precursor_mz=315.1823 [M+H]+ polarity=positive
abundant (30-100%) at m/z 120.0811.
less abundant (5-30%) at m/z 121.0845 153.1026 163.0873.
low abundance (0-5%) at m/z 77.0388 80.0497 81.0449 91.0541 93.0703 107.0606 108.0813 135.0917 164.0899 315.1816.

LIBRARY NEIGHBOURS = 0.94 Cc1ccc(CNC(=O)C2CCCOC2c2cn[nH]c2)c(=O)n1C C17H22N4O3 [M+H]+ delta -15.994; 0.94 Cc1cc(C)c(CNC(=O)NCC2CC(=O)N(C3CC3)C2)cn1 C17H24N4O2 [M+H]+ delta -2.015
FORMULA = C17H22N4O2
PRECURSOR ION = C17H23N4O2+
SMILES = Cc1cc(C)c(CNC(=O)C2CCCOC2c2cn[nH]c2)cn1
NAME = (2R,3R)-N-[(4,6-dimethylpyridin-3-yl)methyl]-2-(1H-pyrazol-4-yl)oxane-3-carboxamide
INSTRUMENT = Bruker timsTOF Pro 2
COLLISION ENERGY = 40 eV
CCS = 171.2
